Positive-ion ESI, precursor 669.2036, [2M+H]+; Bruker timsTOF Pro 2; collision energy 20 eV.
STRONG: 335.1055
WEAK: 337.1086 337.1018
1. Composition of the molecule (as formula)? C16H18N2O4S
